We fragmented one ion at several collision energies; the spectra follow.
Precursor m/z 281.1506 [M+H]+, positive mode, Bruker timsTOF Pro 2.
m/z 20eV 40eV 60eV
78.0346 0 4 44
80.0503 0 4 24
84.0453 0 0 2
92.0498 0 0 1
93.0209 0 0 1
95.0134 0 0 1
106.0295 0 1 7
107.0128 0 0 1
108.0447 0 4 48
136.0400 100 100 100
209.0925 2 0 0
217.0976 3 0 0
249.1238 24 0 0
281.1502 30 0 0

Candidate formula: C14H20N2O4. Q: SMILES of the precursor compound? COCC1CC(OC)CN1C(=O)c1cccn(C)c1=O.
